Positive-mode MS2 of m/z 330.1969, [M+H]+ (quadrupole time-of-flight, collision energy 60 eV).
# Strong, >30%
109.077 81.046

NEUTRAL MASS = 329.1885
FORMULA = C14H27N5O2S
FRAGMENTS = 109.077 C6H9N2+, 81.046 C4H5N2+
GROUPS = tertiary amine, sulfonamide, pyrazole
NAME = N-ethyl-4-[(1-ethyl-1H-pyrazol-4-yl)methyl]-N-methyl-1,4-diazepane-1-sulfonamide
SMILES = CCN(C)S(=O)(=O)N1CCCN(Cc2cnn(CC)c2)CC1
